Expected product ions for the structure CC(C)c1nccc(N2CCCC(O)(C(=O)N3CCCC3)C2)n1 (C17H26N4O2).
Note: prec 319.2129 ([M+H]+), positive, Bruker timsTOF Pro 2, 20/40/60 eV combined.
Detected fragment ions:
220.1454=100
319.2136=66
124.0762=10
151.0872=7
204.1141=6
205.1215=5
164.1191=5
171.0924=4
148.0877=4
135.0448=3
149.0948=2
150.1031=2
Ion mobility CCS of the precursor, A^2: 178.3
